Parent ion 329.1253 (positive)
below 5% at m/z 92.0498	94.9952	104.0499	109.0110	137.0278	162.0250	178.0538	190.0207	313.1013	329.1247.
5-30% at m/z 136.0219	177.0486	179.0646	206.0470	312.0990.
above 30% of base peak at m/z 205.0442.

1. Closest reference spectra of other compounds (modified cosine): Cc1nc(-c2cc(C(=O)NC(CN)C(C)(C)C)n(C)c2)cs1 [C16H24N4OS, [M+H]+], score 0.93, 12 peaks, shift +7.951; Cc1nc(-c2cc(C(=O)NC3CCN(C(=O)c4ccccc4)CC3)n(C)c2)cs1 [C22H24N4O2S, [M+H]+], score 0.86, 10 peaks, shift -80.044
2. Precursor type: [M+H]+
3. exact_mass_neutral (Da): 328.1169
4. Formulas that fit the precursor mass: C15H24Cl2F2O (+2.4 ppm), C14H18F2N4OS (+3.3 ppm), C13H20ClF3N2O2 (+4.5 ppm); 58 CHNOPSFCl formulas within 10 ppm
5. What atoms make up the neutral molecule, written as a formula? C14H18F2N4OS
6. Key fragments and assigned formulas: 312.0990 C14H16F2N3OS+; 205.0442 C10H9N2OS+; 177.0486 C9H9N2S+; 162.0250 C8H6N2S+
7. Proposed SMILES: Cc1nc(-c2cc(C(=O)NC(CCN)C(F)F)n(C)c2)cs1
8. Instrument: Bruker timsTOF Pro 2
9. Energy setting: 20/40/60 eV combined
10. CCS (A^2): 185.2
